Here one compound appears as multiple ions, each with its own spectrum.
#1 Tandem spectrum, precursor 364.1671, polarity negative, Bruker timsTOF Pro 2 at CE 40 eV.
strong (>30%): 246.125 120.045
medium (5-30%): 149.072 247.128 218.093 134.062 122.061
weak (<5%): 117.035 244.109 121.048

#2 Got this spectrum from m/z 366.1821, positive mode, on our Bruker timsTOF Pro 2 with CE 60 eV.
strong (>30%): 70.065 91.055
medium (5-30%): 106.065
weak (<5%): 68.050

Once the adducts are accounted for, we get 365.1744 from 364.1671 as [M-H]-, 365.1748 from 366.1821 as [M+H]+.
{"formula": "C21H23N3O3", "fragments": "from the [M+H]+ precursor, 106.065 C7H8N+; 91.055 C7H7+; 70.065 C4H8N+", "smiles": "NC(=O)c1ccc(CNC(=O)C2CCCN2C(=O)Cc2ccccc2)cc1"}
